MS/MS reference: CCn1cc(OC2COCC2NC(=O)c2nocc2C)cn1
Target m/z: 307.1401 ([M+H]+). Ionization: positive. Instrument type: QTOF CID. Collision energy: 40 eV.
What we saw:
intense: 110.0245 125.0718 181.0978 97.0404 113.0714
moderate: 135.0559 153.1029 80.0499 151.0874 179.0820 107.0605 163.0867 108.0815 135.0924 153.0663 126.0921 137.0710 123.0554 111.0560 84.0448
Ion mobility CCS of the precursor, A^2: 167.8
